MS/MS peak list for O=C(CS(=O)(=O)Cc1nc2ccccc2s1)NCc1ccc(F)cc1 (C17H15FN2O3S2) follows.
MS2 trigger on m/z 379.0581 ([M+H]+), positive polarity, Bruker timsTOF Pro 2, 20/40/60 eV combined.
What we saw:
      m/z    I(rel)     label
  83.0295         5
 109.0452       100    C7H6F+
 148.0220        38   C8H6NS+
 149.0295        37   C8H7NS+
 162.0374         4
 190.0329         8
 253.9939         8 C10H8NO3S2+
 379.0589        34 C17H16FN2O3S2+
